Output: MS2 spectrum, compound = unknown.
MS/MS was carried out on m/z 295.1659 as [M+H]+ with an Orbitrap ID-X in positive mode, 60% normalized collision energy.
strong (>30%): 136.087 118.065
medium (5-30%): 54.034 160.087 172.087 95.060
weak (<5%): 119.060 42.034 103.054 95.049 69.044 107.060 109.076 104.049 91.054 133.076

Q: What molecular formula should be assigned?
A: C16H18N6
Q: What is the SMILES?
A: Cc1cc(NCc2nnc(-c3ccccc3)n2C)nc(C)n1
